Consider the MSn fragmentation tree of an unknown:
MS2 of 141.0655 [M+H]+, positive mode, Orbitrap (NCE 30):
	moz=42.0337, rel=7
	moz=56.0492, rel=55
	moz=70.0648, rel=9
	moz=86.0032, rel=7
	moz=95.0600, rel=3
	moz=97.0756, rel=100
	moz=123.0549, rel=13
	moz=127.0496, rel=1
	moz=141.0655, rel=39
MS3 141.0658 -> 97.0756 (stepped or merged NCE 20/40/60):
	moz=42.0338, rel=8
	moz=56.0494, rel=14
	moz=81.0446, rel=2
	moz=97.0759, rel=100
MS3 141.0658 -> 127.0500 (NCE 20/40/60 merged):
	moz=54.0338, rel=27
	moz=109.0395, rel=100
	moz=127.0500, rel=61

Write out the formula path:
C6H9N2O2+ -(CO2)-> C5H9N2+
C6H9N2O2+ -(CH2)-> C5H7N2O2+
From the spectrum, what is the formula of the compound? C6H8N2O2
Structural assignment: Cc1cnn(C)c1C(=O)O
Q: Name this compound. 1,4-dimethyl-1H-pyrazole-5-carboxylic acid
